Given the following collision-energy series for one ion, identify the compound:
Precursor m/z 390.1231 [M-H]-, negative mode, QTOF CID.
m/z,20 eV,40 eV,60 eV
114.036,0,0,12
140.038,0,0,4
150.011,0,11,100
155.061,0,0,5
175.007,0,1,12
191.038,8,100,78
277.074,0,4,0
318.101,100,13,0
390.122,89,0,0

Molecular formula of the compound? C19H22ClN3O4. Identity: 3-{1-[1-(4-chlorophenyl)-3-methyl-1H-pyrazol-4-yl]-N-(oxan-4-yl)formamido}propanoic acid. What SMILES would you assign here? Cc1nn(-c2ccc(Cl)cc2)cc1C(=O)N(CCC(=O)O)C1CCOCC1.
